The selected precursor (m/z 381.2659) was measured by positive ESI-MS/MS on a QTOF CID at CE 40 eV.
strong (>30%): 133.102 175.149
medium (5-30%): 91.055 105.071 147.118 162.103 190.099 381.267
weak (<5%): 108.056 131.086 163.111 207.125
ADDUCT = [M+H]+
FORMULA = C23H32N4O
SMILES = CC(C)c1ccc(C(NC(=O)C2CCN(c3cnccn3)CC2)C(C)C)cc1
